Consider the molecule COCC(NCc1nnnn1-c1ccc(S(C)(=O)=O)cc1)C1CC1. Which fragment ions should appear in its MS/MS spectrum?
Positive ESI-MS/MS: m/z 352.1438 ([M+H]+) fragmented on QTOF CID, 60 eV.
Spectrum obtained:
146.059 100
131.061 93
67.055 47
99.081 45
225.045 36
118.052 35
130.054 34
96.081 22
183.023 13
104.049 13
65.039 13
77.039 10
119.061 9
182.029 9
160.075 8
155.017 7
170.071 7
76.031 7
80.049 6
209.040 5
